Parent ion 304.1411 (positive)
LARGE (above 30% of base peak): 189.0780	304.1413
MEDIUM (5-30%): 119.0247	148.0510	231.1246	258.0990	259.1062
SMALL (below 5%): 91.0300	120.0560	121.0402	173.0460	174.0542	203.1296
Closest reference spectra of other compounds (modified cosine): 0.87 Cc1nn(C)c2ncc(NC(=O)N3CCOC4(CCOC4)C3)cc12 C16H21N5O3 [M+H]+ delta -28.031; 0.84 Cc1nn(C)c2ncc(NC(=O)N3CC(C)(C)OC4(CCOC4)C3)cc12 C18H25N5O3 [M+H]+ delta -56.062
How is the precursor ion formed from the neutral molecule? [M+H]+
Neutral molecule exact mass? 303.1331
What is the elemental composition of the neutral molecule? C14H17N5O3
Elemental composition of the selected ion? C14H18N5O3+
Structure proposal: Cc1nn(C)c2ncc(NC(=O)NC3(C)CCOC3=O)cc12
Which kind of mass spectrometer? Bruker timsTOF Pro 2
Which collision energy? stepped 20/40/60 eV
Collision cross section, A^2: 173.1
